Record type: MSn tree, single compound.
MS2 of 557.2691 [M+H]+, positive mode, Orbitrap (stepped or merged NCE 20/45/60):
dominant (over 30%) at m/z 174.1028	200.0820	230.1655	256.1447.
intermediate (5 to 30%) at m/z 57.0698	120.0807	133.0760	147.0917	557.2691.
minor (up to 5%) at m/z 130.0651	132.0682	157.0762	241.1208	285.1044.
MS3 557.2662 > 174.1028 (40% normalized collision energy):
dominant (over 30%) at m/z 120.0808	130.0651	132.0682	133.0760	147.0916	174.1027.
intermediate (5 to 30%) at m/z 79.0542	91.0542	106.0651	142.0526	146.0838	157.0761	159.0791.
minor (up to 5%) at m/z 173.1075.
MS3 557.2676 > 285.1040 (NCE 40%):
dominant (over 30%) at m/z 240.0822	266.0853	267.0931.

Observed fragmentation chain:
C31H34FN6O3+ -(C21H22FN3O3)-> C10H12N3+
C31H34FN6O3+ -(C15H20N4O)-> C16H14FN2O2+
Determine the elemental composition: C31H33FN6O3. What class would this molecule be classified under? Organoheterocyclic compounds > Azoles > Pyrazoles. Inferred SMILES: Cc1ccc(-n2nc(C(C)(C)C)cc2NC(=O)NCc2cc(F)ccc2Oc2ccc3c(cnn3CCO)c2)cc1. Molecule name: Pexmetinib.
